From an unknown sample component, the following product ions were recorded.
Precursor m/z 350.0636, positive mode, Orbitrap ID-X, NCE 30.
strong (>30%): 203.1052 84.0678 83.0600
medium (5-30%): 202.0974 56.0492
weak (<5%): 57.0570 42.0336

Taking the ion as [M+H]+, the neutral mass is 350.0636 - 1.0073 = 349.0563 Da.
Accurate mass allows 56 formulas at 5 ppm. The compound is C15H15N3O3S2 (+2.4 ppm, 10 rings plus double bonds).
Fragment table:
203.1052 C11H13N3O+, loss of C4H3O2S2
202.0974 C11H12N3O+, loss of C4H4O2S2
84.0678 C4H8N2+, loss of C11H8NO3S2
83.0600 C4H7N2+, loss of C11H9NO3S2
Interpreted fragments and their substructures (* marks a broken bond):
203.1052 *Nc1c(C)n(C)n(-c2ccccc2)c1=O
202.0974 *Nc1c(C)n(C)n(-c2ccccc2)c1=O
Confirmed: Cc1c(NS(=O)(=O)c2cccs2)c(=O)n(-c2ccccc2)n1C (C15H15N3O3S2).
